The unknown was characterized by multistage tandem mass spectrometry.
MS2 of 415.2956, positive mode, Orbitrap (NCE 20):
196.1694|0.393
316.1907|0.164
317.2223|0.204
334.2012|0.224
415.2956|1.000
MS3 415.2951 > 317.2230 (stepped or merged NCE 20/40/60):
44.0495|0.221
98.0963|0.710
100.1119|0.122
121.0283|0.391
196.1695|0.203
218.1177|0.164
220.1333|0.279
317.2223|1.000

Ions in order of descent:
C25H39N2O3+ -(C6H10O)-> C19H29N2O2+
Question: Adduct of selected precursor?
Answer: [M+H]+
Question: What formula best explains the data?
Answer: C25H38N2O3
Question: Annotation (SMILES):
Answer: c1cc(C(=O)N2CCC(C)CC2)ccc1OCC1CCCN(C(=O)C(CC)CC)C1
Question: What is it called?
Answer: 2-ETHYL-1-(3-{[4-(4-METHYLPIPERIDINE-1-CARBONYL)PHENOXY]METHYL}PIPERIDIN-1-YL)BUTAN-1-ONE
